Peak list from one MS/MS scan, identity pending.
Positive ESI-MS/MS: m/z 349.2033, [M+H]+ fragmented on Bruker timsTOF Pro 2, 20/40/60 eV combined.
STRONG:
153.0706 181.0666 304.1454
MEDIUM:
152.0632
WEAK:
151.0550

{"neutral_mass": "348.1950", "precursor_ion": "C21H25N4O+", "fragments": "304.1454 C19H18N3O+, 181.0666 C13H9O+, 153.0706 C12H9+, 152.0632 C12H8+, 151.0550 C12H7+", "neutral_losses": "C2H7N (dimethylamine or ethylamine) to 304.1454", "formula": "C21H24N4O", "rdbe": "12", "groups": "amide; tertiary amine; benzene ring; pyrazole", "smiles": "CN(C)C(CNC(=O)c1ccc(-c2ccccc2)cc1)c1cnn(C)c1", "name": "N-[2-(dimethylamino)-2-(1-methyl-1H-pyrazol-4-yl)ethyl]-[1,1'-biphenyl]-4-carboxamide"}
